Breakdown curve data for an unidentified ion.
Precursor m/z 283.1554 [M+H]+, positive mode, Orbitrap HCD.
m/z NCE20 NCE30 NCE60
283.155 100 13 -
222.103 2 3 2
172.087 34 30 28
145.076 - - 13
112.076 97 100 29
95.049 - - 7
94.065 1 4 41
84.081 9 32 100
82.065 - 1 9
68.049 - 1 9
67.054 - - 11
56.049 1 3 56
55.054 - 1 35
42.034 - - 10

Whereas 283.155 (C16H19N4O+) is the most intense fragment under gentle conditions, 84.081 (C5H10N+) prevails under harsh ones.
1. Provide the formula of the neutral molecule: C16H18N4O
2. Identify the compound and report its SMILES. O=C(Nc1cnc(-c2ccccc2)nc1)C1CCNCC1
